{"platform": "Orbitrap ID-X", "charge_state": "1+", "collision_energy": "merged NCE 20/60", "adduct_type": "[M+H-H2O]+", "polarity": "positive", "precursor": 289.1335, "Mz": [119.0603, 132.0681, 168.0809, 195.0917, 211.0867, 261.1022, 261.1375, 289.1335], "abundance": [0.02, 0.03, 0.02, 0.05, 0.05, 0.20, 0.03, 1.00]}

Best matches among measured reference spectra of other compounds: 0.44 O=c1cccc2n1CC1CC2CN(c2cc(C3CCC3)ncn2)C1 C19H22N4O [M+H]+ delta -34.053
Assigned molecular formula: C19H18N2O2
Looking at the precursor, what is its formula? C19H17N2O+
Major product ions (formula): 261.1022 C17H13N2O+; 211.0867 C13H11N2O+; 195.0917 C13H11N2+; 132.0681 C8H8N2+
Which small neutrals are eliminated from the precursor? C2H4 (ethylene) to 261.1022
Present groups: ketone, aniline nitrogen, benzene ring
Which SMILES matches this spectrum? Nc1ccccc1NC1=C2C(=O)c3ccccc3OC2CCC1
